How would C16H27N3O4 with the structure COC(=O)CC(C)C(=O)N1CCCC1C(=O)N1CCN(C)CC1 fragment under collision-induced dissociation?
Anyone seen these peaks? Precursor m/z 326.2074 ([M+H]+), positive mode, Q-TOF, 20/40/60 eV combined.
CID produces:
LARGE (> 30 %)	70.0654 [C4H8N+]	129.0550 [C6H9O3+]	198.1129 [C10H16NO3+]	226.1079 [C11H16NO4+]	326.2081 [C16H28N3O4+]
MEDIUM (5–30 %)	101.0600 [C5H9O2+]	138.0917 [C8H12NO+]	294.1813 [C15H24N3O3+]
SMALL (≤ 5 %)	101.1074 [C5H13N2+]	166.0863 [C9H12NO2+]
CCS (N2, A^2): 167.3
